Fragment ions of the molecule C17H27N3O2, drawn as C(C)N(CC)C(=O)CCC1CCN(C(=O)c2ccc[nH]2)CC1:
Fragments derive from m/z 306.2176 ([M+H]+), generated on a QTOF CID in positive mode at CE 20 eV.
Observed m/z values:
M/Z	Relative intensity	ion
74.0972	2	C4H12N+
140.1077	7	C8H14NO+
196.1700	5	C12H22NO+
213.1970	100	C12H25N2O+
239.1760	70	C13H23N2O2+
306.2186	19	C17H28N3O2+
